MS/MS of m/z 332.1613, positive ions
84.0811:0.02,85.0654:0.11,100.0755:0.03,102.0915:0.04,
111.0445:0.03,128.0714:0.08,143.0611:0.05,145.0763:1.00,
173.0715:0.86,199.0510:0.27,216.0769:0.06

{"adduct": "[M+H]+", "formula": "C17H21N3O4", "fragments": "199.0510 C11H7N2O2+; 173.0715 C10H9N2O+; 145.0763 C9H9N2+; 128.0714 C6H10NO2+; 85.0654 C5H9O+", "smiles": "COC(=O)c1c(NC(=O)N2CCCC2CO)c2ccccc2n1C", "instrument": "Bruker timsTOF Pro 2", "collision_energy": "40 eV", "ccs": "176.3"}
